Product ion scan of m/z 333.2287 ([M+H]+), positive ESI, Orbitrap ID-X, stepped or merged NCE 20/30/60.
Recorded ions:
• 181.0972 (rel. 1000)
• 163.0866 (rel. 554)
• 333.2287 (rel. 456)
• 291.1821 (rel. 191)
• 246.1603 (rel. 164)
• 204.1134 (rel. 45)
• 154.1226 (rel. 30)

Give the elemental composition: C18H28N4O2
Suggested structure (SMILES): CC1CN(C(=O)c2nn(C)c3c2CCCC3)CC1N1CCOCC1
